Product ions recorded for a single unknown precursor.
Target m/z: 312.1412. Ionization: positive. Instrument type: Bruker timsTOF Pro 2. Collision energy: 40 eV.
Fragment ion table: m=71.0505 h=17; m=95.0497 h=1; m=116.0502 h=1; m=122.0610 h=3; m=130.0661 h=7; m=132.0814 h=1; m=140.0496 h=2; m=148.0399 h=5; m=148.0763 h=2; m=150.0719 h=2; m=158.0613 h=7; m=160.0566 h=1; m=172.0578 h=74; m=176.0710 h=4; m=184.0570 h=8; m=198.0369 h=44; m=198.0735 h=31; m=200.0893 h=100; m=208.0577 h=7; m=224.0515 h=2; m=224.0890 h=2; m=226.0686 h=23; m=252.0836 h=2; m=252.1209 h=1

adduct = [M+H]+
formula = C16H19F2NO3
smiles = C1COC(CC(=O)N2CCCc3cc(OC(F)F)ccc32)C1
